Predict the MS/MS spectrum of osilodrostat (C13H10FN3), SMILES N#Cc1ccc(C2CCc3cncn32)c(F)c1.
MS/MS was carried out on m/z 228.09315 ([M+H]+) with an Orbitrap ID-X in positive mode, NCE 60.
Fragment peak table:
54.03382 11
81.04458 100 C4H5N2+
134.04030 11 C8H5FN+
